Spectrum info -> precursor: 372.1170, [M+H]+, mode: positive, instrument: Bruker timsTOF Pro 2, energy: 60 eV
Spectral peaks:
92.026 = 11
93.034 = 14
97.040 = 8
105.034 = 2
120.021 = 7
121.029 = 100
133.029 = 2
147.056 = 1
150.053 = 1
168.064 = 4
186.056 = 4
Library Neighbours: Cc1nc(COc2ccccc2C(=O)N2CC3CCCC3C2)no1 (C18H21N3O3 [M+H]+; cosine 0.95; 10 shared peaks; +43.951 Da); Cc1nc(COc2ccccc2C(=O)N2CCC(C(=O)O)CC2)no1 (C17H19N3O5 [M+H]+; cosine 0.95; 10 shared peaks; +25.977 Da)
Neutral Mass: 371.1093
Candidate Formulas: C16H16F3N3O4 (+1.2 ppm), C18H23ClFNO2S (-6.7 ppm), C12H22ClF4NO5 (-6.8 ppm), C14H24F2NO4PS (-9.3 ppm), C21H16F3NO2 (-9.7 ppm); 113 CHNOPSFCl formulas within 10 ppm
Formula: C16H16F3N3O4
Rdbe: 9
Groups: amide; alcohol; benzene ring; pyrrolidine; trifluoromethyl
Smiles: Cc1nc(COc2ccccc2C(=O)N2CCC(O)(C(F)(F)F)C2)no1
